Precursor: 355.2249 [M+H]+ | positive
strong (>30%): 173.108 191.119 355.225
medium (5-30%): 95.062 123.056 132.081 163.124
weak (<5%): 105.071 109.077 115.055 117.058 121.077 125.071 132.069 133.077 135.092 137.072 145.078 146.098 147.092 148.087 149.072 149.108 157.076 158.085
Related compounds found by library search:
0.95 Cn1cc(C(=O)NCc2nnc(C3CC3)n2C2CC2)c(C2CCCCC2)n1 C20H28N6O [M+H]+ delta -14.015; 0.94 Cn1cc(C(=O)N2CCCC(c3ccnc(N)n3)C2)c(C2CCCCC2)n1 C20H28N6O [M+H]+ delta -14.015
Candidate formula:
C19H26N6O
Give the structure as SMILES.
Cn1cc(C(=O)N2CCCC2c2ccc(N)nn2)c(C2CCCCC2)n1
Instrument:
Bruker timsTOF Pro 2
Energy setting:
20/40/60 eV combined
CCS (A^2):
192.5
